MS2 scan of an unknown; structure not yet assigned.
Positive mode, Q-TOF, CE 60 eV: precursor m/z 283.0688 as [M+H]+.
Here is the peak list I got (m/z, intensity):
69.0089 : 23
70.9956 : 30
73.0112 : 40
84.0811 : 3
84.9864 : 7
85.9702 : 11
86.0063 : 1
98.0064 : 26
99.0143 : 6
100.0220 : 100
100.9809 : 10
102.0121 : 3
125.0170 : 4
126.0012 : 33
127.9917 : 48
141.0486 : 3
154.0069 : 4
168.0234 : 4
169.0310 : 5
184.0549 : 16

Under [M+H]+, neutral M equals 283.0688 - 1.0073 = 282.0615 Da.
Formula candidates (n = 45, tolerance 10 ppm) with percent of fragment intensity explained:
C11H14N4OS2 +2.2 ppm, 100%
C10H16ClFN2O2S +3.6 ppm, 100%
C8H12F2N4O3S +6.0 ppm, 100%
Equal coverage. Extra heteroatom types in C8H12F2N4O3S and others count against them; C11H14N4OS2 stands (+2.2 ppm, RDBE 7).
Major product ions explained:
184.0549 C7H10N3OS+, loss of C4H5NS
127.9917 C3H2N3OS+, loss of C8H13NS
126.0012 C5H4NOS+, loss of C6H11N3S
100.0220 C4H6NS+, loss of C7H9N3OS
98.0064 C4H4NS+, loss of C7H11N3OS
Possible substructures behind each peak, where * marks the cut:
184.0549 *C(=O)Nc1nnc(C(C)(C)C)s1
127.9917 *C(=O)Nc1nnc(*)s1
126.0012 *C(=O)c1scnc1C
100.0220 *c1scnc1C
In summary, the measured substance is C(=O)(Nc1nnc(C(C)(C)C)s1)c1scnc1C, of composition C11H14N4OS2.
